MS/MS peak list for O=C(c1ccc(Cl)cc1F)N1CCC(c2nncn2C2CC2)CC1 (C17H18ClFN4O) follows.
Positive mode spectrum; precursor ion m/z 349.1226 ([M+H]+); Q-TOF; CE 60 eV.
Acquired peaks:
peakList <- data.frame(mz_array = c(108.985, 128.991, 156.986),
  intensity_array = c(10, 50, 100),
  assignment = c(NA, "C6H3ClF+", "C7H3ClFO+"))
Collision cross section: 179.3
